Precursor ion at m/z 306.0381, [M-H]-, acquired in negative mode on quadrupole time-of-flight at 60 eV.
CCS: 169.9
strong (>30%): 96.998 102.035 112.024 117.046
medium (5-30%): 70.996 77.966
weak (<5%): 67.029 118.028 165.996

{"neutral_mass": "307.0449", "fragments": "112.024 C5H6NS-; 102.035 C7H4N-; 96.998 C4H3NS-; 77.966 NO2S-", "formula": "C13H13N3O2S2", "groups": "nitrile; sulfonamide; benzene ring; thiazole", "name": "3-cyano-N-[2-(4-methyl-1,3-thiazol-2-yl)ethyl]benzene-1-sulfonamide", "smiles": "Cc1csc(CCNS(=O)(=O)c2cccc(C#N)c2)n1"}
